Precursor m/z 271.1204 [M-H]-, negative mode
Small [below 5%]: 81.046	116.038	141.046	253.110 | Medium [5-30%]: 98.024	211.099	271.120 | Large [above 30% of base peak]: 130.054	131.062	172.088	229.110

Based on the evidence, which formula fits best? C14H16N4O2
Product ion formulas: 229.110 C12H13N4O-; 172.088 C10H10N3-; 131.062 C8H7N2-; 130.054 C8H6N2-; 98.024 C4H4NO2-
Unsaturation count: 9
Report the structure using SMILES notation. CC(=O)NCC(=O)Nc1ccccc1-n1nccc1C
Instrument: Bruker timsTOF Pro 2
Energy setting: stepped 20/40/60 eV
CCS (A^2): 166.4
